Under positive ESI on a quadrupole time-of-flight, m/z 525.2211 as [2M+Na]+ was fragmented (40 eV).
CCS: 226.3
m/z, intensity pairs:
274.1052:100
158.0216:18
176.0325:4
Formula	C13H17NO4
Smiles	Cc1ccc(C(=O)OCCC2CCCO2)c(=O)[nH]1
